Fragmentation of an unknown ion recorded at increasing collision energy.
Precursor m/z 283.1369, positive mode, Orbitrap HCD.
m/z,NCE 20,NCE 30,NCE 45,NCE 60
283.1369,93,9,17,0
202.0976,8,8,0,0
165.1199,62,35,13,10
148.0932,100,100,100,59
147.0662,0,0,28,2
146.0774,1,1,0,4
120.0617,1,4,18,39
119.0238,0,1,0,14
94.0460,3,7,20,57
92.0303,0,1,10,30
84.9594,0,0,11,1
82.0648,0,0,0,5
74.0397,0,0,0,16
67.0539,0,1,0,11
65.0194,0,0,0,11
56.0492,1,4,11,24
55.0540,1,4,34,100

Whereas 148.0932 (C7H12F2N+) is the most intense fragment under gentle conditions, 55.0540 (C4H7+) prevails under harsh ones.
{"adduct": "[M+H]+", "fragments": "165.1199 C7H15F2N2+, 148.0932 C7H12F2N+, 120.0617 C5H8F2N+, 119.0238 C6H3N2O+, 94.0460 C3H6F2N+, 92.0303 C3H4F2N+, 74.0397 C3H5FN+, 67.0539 C5H7+", "formula": "C13H16F2N4O", "smiles": "N#Cc1ccc(C(=O)NC2CCN(CC(F)F)CC2)[nH]1"}
